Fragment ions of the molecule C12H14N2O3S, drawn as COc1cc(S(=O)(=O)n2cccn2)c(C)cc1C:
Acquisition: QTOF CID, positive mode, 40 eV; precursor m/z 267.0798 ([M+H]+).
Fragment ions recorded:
<5%: 115.0540 [C9H7+] | 5-30%: 79.0551,92.0625 [C7H8+],119.0493 [C8H7O+] | >30%: 77.0389 [C6H5+],91.0545 [C7H7+],103.0547 [C8H7+],105.0699 [C8H9+],120.0579 [C8H8O+],135.0813 [C9H11O+]
Ion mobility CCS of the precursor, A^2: 156.2
